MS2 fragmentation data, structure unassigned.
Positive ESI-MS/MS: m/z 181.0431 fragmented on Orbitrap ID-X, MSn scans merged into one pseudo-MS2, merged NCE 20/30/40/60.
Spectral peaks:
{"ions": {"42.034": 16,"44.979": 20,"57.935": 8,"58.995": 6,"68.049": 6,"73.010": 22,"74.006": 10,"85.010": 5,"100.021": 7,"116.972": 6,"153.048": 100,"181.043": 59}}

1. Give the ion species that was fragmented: [M+H-H2O]+
2. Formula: C8H10N2O2S
3. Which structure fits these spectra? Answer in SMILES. Cc1nsc(NC2CC2)c1C(=O)O
